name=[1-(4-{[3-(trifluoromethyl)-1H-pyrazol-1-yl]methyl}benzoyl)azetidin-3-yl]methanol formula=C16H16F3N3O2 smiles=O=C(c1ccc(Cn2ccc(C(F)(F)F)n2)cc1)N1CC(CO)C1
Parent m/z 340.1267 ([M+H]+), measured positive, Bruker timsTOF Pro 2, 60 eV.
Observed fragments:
INTENSE, >30%	89.039,118.066,155.061
MODERATE, 5-30%	77.039,91.055,105.034,117.058,118.042,120.082,128.050,146.061,147.017,176.107,178.046,205.057,225.064
FAINT, <5%	129.057,158.041,168.026,253.059
Ion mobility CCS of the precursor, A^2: 182.8
